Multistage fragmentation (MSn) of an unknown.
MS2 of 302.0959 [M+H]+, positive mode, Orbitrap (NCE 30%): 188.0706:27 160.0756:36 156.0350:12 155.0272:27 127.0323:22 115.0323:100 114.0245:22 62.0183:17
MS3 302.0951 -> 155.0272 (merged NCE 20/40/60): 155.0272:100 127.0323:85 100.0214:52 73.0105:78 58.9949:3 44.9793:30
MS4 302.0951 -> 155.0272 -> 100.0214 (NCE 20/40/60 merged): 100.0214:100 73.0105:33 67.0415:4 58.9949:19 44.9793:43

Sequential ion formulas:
C15H16N3O2S+ -(C9H9NO)-> C6H7N2OS+ -(C2HNO)-> C4H6NS+
Suggest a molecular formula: C15H15N3O2S. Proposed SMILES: c1cc2c(OCC(=O)Nc3ncc(C)s3)cccc2n1C. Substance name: 2-[(1-methyl-1H-indol-4-yl)oxy]-N-(5-methyl-1,3-thiazol-2-yl)acetamide.
